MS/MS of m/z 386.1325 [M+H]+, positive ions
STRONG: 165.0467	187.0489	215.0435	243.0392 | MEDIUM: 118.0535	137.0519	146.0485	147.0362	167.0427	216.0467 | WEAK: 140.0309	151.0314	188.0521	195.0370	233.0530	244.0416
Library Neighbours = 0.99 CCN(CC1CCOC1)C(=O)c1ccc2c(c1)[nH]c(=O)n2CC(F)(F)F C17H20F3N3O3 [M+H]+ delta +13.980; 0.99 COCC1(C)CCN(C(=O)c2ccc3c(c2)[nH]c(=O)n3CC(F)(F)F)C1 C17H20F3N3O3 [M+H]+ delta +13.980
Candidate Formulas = C17H18F3N3O4 (+0.7 ppm), C10H24ClN9OS2 (+4.8 ppm), C16H16FN9S (+4.9 ppm), C13H22F2N3O6P (+9.9 ppm), C12H24ClF4N3O2S (+10.0 ppm); 122 CHNOPSFCl formulas within 10 ppm
Formula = C17H18F3N3O4
Precursor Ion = C17H19F3N3O4+
Rdbe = 9
Groups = amide, alcohol, benzene ring, morpholine, imidazole, trifluoromethyl
Smiles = O=C(c1ccc2c(c1)[nH]c(=O)n2CC(F)(F)F)N1CCOC(C2(O)CC2)C1
Instrument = Bruker timsTOF Pro 2
Collision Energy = 60 eV
Ccs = 188.9
